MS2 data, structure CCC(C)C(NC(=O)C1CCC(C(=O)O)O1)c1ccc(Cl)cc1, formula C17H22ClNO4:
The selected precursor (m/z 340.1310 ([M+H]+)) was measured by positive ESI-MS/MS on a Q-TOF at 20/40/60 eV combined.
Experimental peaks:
- big peaks (> 30 %): 139.0312 125.0158
- mid-size peaks (5–30 %): 181.0782 160.0608 114.0554 103.0547
- small peaks (≤ 5 %): 89.0391 86.0606
CCS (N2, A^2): 183.5
